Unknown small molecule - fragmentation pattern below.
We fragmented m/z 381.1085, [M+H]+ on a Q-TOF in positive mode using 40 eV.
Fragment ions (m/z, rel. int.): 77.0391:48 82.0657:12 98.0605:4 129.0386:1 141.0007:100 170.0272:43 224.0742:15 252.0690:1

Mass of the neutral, [M+H]+ basis: 381.1085 - 1.0073 = 380.1012 Da
Taking C18H18F2N2O3S from the 166 candidates at 10 ppm (+1.6 ppm error, RDBE 10).
Fragments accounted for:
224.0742 C11H14NO2S+, loss of C7H5F2NO
170.0272 C7H8NO2S+, loss of C11H11F2NO
141.0007 C6H5O2S+, loss of C12H14F2N2O
82.0657 C5H8N+, loss of C13H11F2NO3S
77.0391 C6H5+, loss of C12H14F2N2O3S; phenyl
All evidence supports C18H18F2N2O3S with the connectivity Fc1cc(NC(=O)C2CCN(S(=O)(=O)c3ccccc3)CC2)ccc1F.
